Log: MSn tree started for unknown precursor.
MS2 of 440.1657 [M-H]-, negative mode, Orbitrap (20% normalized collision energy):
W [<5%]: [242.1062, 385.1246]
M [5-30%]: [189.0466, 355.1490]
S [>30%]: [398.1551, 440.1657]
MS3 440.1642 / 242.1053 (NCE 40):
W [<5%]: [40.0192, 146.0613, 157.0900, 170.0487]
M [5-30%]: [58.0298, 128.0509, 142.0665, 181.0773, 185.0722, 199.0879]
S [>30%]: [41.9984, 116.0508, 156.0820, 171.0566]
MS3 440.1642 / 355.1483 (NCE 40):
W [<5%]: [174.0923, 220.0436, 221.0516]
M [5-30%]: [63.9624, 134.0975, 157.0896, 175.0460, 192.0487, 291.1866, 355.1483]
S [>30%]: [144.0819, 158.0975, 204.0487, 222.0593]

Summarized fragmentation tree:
C23H26N3O4S-, minus C9H12NO2S gives C14H14N2O2-
C23H26N3O4S-, minus C3H3NO2 gives C20H23N2O2S-
Q: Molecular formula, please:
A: C23H27N3O4S
Q: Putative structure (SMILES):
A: CCc1noc(NC(C)=O)c1-c1ccc(C)c(S(=O)(=O)Nc2c(C)cc(C)cc2C)c1
Q: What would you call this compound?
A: N-(3-ETHYL-4-{4-METHYL-3-[(2,4,6-TRIMETHYLPHENYL)SULFAMOYL]PHENYL}-1,2-OXAZOL-5-YL)ACETAMIDE
